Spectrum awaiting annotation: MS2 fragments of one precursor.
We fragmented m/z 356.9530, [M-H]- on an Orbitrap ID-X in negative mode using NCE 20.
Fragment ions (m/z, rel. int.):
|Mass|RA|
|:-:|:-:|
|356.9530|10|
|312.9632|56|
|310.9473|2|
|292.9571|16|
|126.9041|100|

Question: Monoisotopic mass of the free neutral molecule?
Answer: 357.9615
Question: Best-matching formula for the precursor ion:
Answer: C12H7FIN2O2-
Question: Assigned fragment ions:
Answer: 312.9632 C11H7FIN2-, 292.9571 C11H6IN2-, 126.9041 I-
Question: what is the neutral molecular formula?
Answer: C12H8FIN2O2
Question: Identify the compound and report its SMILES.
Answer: O=C(O)c1ccncc1Nc1ccc(I)cc1F
